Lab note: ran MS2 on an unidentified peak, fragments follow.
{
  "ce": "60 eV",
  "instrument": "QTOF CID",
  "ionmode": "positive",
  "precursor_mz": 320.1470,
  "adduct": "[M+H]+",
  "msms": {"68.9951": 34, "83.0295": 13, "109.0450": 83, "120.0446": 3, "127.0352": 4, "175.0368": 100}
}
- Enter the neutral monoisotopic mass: 319.1395
- Peak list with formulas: 175.0368 C8H6F3O+, 127.0352 C7H5F2+, 68.9951 CF3+
- Fragment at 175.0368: C8H6F3O+
- Neutral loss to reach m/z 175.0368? C7H15NO2
- Elemental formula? C15H20F3NO3
- How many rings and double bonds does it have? 5
- Functional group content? alcohol, tertiary amine, benzene ring, trifluoromethyl
- Structure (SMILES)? CN(Cc1ccc(OC(F)(F)F)cc1)CC1(O)CCOCC1
